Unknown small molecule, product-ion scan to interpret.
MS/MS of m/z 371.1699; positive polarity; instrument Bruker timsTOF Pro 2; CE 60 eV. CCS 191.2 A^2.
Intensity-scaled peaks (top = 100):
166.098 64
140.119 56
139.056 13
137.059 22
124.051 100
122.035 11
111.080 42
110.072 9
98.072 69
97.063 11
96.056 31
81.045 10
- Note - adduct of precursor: [M+H]+
- Precursor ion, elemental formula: C17H22F3N4O2+
- m/z 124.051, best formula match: C5H6N3O+
- Which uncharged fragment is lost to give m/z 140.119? C10H8F3NO2
- Anyone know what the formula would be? C17H21F3N4O2
- Structure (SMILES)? CCCc1cc(NC(=O)NC(c2ccc(OC)c(F)c2)C(F)F)n(C)n1
